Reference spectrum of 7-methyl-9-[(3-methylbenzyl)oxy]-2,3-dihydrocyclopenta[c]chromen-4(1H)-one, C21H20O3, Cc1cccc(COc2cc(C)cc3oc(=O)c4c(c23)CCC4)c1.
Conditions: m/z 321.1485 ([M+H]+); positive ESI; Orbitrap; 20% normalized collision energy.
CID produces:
105.070 ... 32.4% (C8H9+)
215.070 ... 7.0% (C13H11O3+)
216.078 ... 25.6% (C13H12O3+)
252.080 ... 5.1%
321.149 ... 100.0% (C21H21O3+)
